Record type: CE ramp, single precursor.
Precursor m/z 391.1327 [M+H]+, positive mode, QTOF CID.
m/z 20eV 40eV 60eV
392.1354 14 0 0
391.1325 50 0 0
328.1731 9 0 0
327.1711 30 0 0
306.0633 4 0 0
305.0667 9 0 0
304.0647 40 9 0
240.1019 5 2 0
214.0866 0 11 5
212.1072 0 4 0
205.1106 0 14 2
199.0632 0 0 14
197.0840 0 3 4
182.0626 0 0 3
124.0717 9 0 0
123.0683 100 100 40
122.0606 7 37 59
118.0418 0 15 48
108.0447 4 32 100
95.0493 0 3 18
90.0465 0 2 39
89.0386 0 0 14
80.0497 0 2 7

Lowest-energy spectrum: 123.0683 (C7H9NO+) on top. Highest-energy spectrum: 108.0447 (C6H6NO+) on top.
Which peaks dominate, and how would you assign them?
304.0647 C15H14NO4S+, 205.1106 C12H15NO2+, 123.0683 C7H9NO+, 122.0606 C7H8NO+, 118.0418 C8H6O+, 108.0447 C6H6NO+, 95.0493 C6H7O+, 90.0465 C7H6+
Molecular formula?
C19H22N2O5S
Structure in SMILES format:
COc1ccc(NS(=O)(=O)c2cc(C(=O)N3CCOCC3)ccc2C)cc1
